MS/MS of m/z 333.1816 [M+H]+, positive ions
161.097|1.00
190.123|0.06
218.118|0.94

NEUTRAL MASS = 332.1736
FORMULA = C18H24N2O4
SMILES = CC1CC(NC(=O)CNC(=O)c2ccc(C(C)(C)C)cc2)C(=O)O1
NAME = 2-[(4-tert-butylphenyl)formamido]-N-(5-methyl-2-oxooxolan-3-yl)acetamide
INSTRUMENT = Bruker timsTOF Pro 2
COLLISION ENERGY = 20 eV
CCS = 191.1
